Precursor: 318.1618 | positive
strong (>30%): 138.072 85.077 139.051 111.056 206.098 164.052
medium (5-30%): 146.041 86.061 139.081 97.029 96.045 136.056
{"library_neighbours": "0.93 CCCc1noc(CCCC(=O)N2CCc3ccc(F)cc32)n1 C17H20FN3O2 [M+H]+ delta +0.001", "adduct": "[M+H]+", "neutral_mass": "317.1540", "formula": "C17H20FN3O2", "fragments": "139.051 C6H7N2O2+; 138.072 C8H9FN+; 85.077 C4H9N2+", "groups": "amide; benzene ring; aryl fluoride", "smiles": "CCCc1noc(CCCC(=O)N2CCc3c(F)cccc32)n1", "name": "1-(4-fluoro-2,3-dihydro-1H-indol-1-yl)-4-(3-propyl-1,2,4-oxadiazol-5-yl)butan-1-one", "instrument": "Bruker timsTOF Pro 2", "collision_energy": "40 eV", "ccs": "175.3"}
